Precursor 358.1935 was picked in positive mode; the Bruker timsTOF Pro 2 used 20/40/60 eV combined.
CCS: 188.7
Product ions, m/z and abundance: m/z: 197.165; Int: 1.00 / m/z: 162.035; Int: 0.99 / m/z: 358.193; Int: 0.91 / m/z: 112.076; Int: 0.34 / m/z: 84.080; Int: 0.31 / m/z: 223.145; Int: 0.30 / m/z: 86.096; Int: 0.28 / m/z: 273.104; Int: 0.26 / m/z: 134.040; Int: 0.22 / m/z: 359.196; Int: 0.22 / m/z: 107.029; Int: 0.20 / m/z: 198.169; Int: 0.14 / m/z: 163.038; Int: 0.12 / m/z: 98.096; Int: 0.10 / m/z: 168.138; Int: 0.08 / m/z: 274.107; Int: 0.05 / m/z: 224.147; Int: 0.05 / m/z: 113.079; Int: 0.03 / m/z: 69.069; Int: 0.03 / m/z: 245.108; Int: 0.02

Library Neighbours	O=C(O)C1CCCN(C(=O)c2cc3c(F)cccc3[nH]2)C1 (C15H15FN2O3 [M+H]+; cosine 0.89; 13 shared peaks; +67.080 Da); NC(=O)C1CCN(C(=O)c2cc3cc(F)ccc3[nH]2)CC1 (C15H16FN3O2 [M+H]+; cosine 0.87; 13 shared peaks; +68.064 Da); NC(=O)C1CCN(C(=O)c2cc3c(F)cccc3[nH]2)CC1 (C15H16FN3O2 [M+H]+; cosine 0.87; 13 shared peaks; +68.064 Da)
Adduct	[M+H]+
Formula	C20H24FN3O2
Smiles	C1CC(C(=O)N2CCCCC2)CCN1C(=O)c1cc2cc(F)ccc2[nH]1
